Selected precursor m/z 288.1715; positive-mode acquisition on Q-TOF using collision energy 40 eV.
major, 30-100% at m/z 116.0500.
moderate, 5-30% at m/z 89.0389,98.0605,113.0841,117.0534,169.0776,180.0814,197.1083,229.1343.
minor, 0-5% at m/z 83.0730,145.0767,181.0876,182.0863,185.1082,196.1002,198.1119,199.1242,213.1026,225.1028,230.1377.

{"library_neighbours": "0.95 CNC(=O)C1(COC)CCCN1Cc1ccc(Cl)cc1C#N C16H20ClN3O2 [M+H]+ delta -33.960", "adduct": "[M+H]+", "neutral_mass": "287.1634", "candidate_formulas": "C9H21N9S (+0.6 ppm), C16H21N3O2 (+2.9 ppm), C10H23F2N3O4 (-5.0 ppm), C11H21F4N3O (+7.5 ppm), C9H18FN9O (+8.3 ppm); 15 CHNOPSFCl formulas within 10 ppm", "formula": "C16H21N3O2", "smiles": "CNC(=O)C1(COC)CCCN1Cc1ccccc1C#N"}
